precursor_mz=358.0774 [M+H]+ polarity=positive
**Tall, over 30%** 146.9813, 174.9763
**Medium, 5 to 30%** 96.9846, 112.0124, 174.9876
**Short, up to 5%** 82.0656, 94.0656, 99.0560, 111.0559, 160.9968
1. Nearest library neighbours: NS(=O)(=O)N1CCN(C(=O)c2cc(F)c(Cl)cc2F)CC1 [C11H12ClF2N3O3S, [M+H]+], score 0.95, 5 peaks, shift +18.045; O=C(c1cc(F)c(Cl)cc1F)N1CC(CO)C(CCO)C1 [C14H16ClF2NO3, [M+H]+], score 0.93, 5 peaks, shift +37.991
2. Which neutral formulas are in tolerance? C15H14ClF2N3O3 (+2.7 ppm), C10H20ClF3NO5P (-5.2 ppm), C15H17Cl2F4N (+7.6 ppm), C13H8FN9O3 (-9.2 ppm); 121 CHNOPSFCl formulas within 10 ppm
3. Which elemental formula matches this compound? C15H14ClF2N3O3
4. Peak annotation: 174.9763 C7H2ClF2O+, 146.9813 C6H2ClF2+, 99.0560 C4H7N2O+
5. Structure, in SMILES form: Cn1cc(OC2COCC2NC(=O)c2ccc(F)c(Cl)c2F)cn1
6. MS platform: Bruker timsTOF Pro 2
7. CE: 60 eV
8. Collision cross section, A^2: 177.7
